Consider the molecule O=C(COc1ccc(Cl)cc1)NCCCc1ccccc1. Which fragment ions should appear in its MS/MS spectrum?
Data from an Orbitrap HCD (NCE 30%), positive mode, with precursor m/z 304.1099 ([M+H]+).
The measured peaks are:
peak_mz	int
44.049	63
73.052	95
91.054	57
105.069	49
131.085	26
136.112	57
141.010	100
304.110	38
